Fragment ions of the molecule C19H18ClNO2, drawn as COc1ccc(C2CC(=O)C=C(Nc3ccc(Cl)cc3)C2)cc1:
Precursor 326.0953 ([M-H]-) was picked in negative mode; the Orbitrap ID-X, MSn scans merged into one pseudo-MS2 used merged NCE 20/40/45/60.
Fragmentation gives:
# big peaks (30-100%)
117.0347 [C8H5O-],282.0687 [C17H13ClNO-],310.0637 [C18H13ClNO2-],326.0950 [C19H17ClNO2-]
# mid-size peaks (5-30%)
126.0115 [C6H5ClN-],133.0659 [C9H9O-],156.0580,157.0658 [C11H9O-],159.0450 [C10H7O2-],164.0270 [C9H7ClN-],268.0532 [C16H11ClNO-],311.0713 [C18H14ClNO2-]
